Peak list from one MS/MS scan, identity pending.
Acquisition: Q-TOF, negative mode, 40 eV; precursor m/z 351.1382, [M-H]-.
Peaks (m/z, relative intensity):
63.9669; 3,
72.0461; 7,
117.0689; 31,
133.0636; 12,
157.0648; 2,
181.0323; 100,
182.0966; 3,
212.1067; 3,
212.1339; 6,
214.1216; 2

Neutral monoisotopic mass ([M-H]-): 351.1382 + 1.0073 = 352.1455 Da
Q: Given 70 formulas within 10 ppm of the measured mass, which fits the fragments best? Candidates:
C17H24N2O4S -0.6 ppm, 98%
C15H18F2N6O2 -1.3 ppm, 98%
C18H17FN6O +2.0 ppm, 98%
C11H25N6O3PS +2.4 ppm, 98%
C16H22FN4O2P -2.7 ppm, 98%
Equally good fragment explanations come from C17H24N2O4S and C15H18F2N6O2. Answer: C17H24N2O4S, with -0.6 ppm error and RDBE 7.
Explaining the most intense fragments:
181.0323 C9H9O2S-, loss of C8H14N2O2
72.0461 C3H6NO-, loss of C14H17NO3S
Candidate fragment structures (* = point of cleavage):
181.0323 *S(=O)(=O)c1ccc(C2CC2)cc1
72.0461 *CC(=O)NC
Confirmed: CNC(=O)CC1(O)CCCN(S(=O)(=O)c2ccc(C3CC3)cc2)C1 (C17H24N2O4S).
